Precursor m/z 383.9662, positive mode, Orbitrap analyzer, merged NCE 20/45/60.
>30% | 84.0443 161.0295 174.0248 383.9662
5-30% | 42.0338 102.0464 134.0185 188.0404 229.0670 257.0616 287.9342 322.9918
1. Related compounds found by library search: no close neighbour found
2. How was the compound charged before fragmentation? [M+H]+
3. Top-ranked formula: C13H10IN3OS
4. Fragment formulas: 229.0670 C12H11N3S+; 174.0248 C9H6N2S+; 161.0295 C9H7NS+; 84.0443 C4H6NO+; 42.0338 C2H4N+
5. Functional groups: lactam; benzene ring; thiazole
6. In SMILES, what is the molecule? CC1=NN(c2nc(-c3ccc(I)cc3)cs2)C(=O)C1
